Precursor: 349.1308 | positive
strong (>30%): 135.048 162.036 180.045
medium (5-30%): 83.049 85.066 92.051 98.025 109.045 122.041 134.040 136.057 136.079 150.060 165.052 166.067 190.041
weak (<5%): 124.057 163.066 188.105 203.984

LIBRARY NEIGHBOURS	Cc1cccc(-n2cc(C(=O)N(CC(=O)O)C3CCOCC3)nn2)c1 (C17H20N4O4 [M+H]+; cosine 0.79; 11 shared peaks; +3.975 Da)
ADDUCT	[M+H]+
CANDIDATE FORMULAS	C16H17FN4O4 (+0.4 ppm), C16H23ClF2N2S (-0.9 ppm), C16H26ClO4P (-6.3 ppm); 88 CHNOPSFCl formulas within 10 ppm
FORMULA	C16H17FN4O4
DIAGNOSTIC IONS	109.045 = fluorobenzyl
SMILES	O=C(O)CN(C(=O)c1cn(-c2ccc(F)cc2)nn1)C1CCOCC1
INSTRUMENT	Bruker timsTOF Pro 2
COLLISION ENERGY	40 eV
CCS	260.4
